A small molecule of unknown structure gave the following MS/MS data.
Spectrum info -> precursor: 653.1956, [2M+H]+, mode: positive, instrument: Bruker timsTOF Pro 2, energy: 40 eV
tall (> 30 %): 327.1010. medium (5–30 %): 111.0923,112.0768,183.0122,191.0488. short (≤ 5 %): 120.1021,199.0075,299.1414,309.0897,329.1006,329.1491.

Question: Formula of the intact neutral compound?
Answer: C14H18N2O5S
Question: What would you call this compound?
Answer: N-[2-(2-oxopyrrolidin-1-yl)ethyl]-2,3-dihydro-1,4-benzodioxine-6-sulfonamide
Question: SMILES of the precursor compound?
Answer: O=C1CCCN1CCNS(=O)(=O)c1ccc2c(c1)OCCO2
